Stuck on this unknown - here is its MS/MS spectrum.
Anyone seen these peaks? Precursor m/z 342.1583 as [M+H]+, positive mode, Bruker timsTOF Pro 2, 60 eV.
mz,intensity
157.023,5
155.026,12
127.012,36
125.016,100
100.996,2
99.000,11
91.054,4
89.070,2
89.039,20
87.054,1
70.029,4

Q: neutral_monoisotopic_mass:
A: 341.1506
Q: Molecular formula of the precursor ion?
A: C16H25ClN3O3+
Q: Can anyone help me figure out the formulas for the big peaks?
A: 155.026 C8H8ClO+, 125.016 C7H6Cl+, 89.039 C7H5+
Q: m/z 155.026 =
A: C8H8ClO+
Q: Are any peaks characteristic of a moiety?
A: 125.016 = chlorobenzyl, 91.054 = benzyl/tropylium
Q: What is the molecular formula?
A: C16H24ClN3O3
Q: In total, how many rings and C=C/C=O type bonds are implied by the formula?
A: 6
Q: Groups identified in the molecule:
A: amide, methoxy, urea, benzene ring, aryl chloride
Q: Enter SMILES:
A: COc1cc(Cl)ccc1CNC(=O)NC(C)C(=O)NC(C)(C)C
Q: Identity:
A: N-tert-butyl-2-({[(4-chloro-2-methoxyphenyl)methyl]carbamoyl}amino)propanamide
